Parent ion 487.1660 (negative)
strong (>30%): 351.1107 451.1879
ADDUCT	[M+Cl]-
CANDIDATE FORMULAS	C26H24N6O2 (+1.2 ppm), C16H30F5N4O3P (-2.1 ppm), C26H32N2OS2 (+2.2 ppm), C14H28N8O9 (-2.9 ppm), C18H29ClN10S (-4.4 ppm); 104 CHNOPSFCl formulas within 5 ppm
FORMULA	C26H24N6O2
FRAGMENTS	451.1879 C26H23N6O2-
NEUTRAL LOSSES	ClH (hydrogen chloride) to 451.1879
CLASS	Organoheterocyclic compounds > Diazanaphthalenes > Benzodiazines
SMILES	CC(C)NC(=O)COc1cccc(-c2nc(Nc3ccc4[nH]ncc4c3)c3ccccc3n2)c1
INSTRUMENT	Orbitrap ID-X
COLLISION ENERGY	stepped or merged NCE 20/60
